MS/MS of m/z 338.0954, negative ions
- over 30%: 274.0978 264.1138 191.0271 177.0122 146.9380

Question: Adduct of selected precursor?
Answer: [M-H]-
Question: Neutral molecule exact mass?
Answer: 339.1041
Question: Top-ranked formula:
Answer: C18H17N3O2S
Question: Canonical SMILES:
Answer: Cc1cc(C)cc(NC(=O)CSc2ccc(-c3ccco3)nn2)c1
Question: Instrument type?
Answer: Orbitrap ID-X
Question: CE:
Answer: 30% (normalized)
